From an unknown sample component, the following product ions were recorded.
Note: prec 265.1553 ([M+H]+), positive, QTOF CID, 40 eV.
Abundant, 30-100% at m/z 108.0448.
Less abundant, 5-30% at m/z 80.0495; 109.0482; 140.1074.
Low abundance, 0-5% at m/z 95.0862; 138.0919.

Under [M+H]+, neutral M equals 265.1553 - 1.0073 = 264.1480 Da.
formula_candidates=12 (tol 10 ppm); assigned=C14H20N2O3; error=+2.4 ppm; rdbe=6
Interpreting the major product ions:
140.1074 C8H14NO+, loss of C6H7NO2
138.0919 C8H12NO+, loss of C6H9NO2
108.0448 C6H6NO+, loss of C8H15NO2
95.0862 C7H11+, loss of C7H10N2O3
80.0495 C5H6N+, loss of C9H15NO3
Verdict: Cn1cccc1C(=O)N1CCCCC1CCC(=O)O (formula C14H20N2O3).
